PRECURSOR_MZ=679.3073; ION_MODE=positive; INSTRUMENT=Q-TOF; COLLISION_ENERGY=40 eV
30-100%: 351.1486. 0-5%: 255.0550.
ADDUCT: [2M+Na]+
FORMULA: C19H21FN2O2
PRECURSOR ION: C38H42F2N4NaO4+
